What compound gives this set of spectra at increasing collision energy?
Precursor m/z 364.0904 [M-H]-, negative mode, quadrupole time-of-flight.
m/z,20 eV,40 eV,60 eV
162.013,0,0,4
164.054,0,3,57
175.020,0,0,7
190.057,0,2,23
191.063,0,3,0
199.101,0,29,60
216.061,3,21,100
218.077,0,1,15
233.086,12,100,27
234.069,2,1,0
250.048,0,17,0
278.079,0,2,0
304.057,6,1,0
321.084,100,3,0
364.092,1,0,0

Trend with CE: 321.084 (C14H17N4OS2-) dominant early, 216.061 (C11H10N3S-) dominant late.
Formula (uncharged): C15H19N5O2S2
Proposed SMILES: CC(Sc1nc(N)c2c3c(sc2n1)CCCCC3)C(=O)NC(N)=O
